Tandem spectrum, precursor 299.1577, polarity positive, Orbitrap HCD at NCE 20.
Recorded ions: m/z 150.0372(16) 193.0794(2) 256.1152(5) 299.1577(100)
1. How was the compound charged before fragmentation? [M+H]+
2. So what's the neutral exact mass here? 298.1504
3. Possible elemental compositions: C12H21F3N2O3 (0.0 ppm), C18H22N2S (+0.2 ppm), C10H18N8O3 (+0.8 ppm), C14H25ClF2O2 (-2.3 ppm), C15H20F2N2O2 (+3.8 ppm); 12 CHNOPSFCl formulas within 5 ppm
4. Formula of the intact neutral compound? C18H22N2S
5. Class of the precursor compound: Piperazines
6. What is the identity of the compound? Vortioxetine
7. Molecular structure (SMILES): C1CN(c2ccccc2Sc2ccc(C)cc2C)CCN1
